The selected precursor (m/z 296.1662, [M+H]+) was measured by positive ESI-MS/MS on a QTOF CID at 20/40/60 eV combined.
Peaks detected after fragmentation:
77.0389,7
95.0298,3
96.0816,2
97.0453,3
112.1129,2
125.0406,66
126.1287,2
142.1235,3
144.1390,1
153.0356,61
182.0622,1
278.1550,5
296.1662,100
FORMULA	C16H22FNO3
SMILES	C1CN(Cc2ccc(C(=O)O)cc2F)CC1(CO)CCC
